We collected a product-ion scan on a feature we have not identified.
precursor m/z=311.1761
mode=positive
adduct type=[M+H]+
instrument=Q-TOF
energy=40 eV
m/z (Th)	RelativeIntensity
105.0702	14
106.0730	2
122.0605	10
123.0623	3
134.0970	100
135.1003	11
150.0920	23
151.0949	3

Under [M+H]+, neutral M equals 311.1761 - 1.0073 = 310.1688 Da.
Formula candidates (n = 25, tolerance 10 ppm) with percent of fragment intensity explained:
C16H23FN2O3 -1.4 ppm, 89%
C19H22N2O2 +2.2 ppm, 89%
C12H19FN8O +7.2 ppm, 90%
Fragment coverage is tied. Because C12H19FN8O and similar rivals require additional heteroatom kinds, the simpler C19H22N2O2 is chosen (+2.2 ppm; RDBE 10).
Fragment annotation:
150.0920 C9H12NO+, loss of C10H11NO
134.0970 C9H12N+, loss of C10H11NO2
122.0605 C7H8NO+, loss of C12H15NO
105.0702 C8H9+, loss of C11H14N2O2
Candidate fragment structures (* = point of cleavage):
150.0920 *N1CCCc2cccc(O)c21
134.0970 *CNc1c(C)cccc1C
105.0702 *c1c(C)cccc1C
Pretty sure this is 2-[(2,6-dimethylphenyl)amino]-1-(8-hydroxy-1,2,3,4-tetrahydroquinolin-1-yl)ethan-1-one, C19H22N2O2, SMILES Cc1cccc(C)c1NCC(=O)N1CCCc2cccc(O)c21.
